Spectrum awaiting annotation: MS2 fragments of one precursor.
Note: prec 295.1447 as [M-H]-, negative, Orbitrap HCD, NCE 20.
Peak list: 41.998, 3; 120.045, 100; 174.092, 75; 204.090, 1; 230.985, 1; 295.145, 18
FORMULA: C18H20N2O2
SMILES: CCNC(=O)C(Cc1ccccc1)NC(=O)c1ccccc1
